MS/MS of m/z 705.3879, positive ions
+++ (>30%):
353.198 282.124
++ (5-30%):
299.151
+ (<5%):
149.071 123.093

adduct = [2M+H]+
neutral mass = 352.1899
formula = C20H24N4O2
rdbe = 11
groups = amide, benzene ring, pyrazole
smiles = Cc1ccc(C(=O)NCC2CC2)cc1NC(=O)c1cnn2c1CCCC2
instrument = Bruker timsTOF Pro 2
collision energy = 40 eV
ccs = 263.5
